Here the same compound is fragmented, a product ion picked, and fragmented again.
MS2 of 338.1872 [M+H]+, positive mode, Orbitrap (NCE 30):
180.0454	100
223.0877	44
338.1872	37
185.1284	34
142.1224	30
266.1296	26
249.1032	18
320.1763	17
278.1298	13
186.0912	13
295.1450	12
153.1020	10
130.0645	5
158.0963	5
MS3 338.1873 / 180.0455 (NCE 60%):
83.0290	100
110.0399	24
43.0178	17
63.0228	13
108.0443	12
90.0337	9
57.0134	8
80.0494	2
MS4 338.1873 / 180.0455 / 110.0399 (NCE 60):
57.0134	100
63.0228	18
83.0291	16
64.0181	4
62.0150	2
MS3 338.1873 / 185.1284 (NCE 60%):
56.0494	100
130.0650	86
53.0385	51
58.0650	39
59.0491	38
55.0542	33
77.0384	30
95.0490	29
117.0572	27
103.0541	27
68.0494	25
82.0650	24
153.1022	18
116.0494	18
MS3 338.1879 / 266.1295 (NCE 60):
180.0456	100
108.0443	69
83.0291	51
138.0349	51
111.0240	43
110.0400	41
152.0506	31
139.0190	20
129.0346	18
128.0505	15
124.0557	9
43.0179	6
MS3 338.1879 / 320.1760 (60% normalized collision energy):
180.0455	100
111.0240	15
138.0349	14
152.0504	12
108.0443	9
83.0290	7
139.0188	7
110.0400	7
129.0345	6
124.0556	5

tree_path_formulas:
C17H25FN3O3+, minus C8H18N2O gives C9H7FNO2+, minus C3H2O2 gives C6H5FN+
C17H25FN3O3+, minus C8H8FNO gives C9H17N2O2+
C17H25FN3O3+, minus C4H8O gives C13H17FN3O2+
C17H25FN3O3+, minus H2O gives C17H23FN3O2+
FORMULA: C17H24FN3O3
NAME: N-{4-fluoro-3-[4-(1-hydroxybutan-2-yl)piperazine-1-carbonyl]phenyl}acetamide
SMILES: CCC(CO)N1CCN(C(=O)c2cc(NC(C)=O)ccc2F)CC1
